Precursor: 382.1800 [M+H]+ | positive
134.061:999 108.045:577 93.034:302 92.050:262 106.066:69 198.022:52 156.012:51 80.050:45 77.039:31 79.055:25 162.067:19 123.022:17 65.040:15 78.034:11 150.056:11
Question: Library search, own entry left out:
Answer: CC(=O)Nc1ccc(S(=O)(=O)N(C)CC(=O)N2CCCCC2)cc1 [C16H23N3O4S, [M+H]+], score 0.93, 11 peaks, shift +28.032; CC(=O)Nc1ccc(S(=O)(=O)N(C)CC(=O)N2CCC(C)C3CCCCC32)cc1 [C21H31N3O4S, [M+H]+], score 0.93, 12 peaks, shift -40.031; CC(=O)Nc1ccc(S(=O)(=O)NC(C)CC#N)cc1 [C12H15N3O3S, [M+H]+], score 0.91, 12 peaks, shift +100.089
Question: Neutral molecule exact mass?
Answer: 381.1722
Question: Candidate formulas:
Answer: C18H27N3O4S (+1.3 ppm), C20H28ClNO4 (+5.3 ppm), C17H30Cl2FN3O (-6.0 ppm), C11H27F3N5O4P (-6.7 ppm), C15H31N3O4S2 (-7.5 ppm); 74 CHNOPSFCl formulas within 10 ppm
Question: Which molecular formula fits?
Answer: C18H27N3O4S
Question: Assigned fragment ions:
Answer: 198.022 C8H8NO3S+, 156.012 C6H6NO2S+, 134.061 C8H8NO+, 108.045 C6H6NO+, 106.066 C7H8N+, 93.034 C6H5O+, 92.050 C6H6N+, 80.050 C5H6N+
Question: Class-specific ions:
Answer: 77.039 = phenyl
Question: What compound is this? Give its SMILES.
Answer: c1cc(S(=O)(=O)N(C)CC(=O)NC2CCCCCC2)ccc1NC(C)=O
Question: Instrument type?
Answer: Bruker timsTOF Pro 2
Question: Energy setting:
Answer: 60 eV
Question: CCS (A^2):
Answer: 200.5
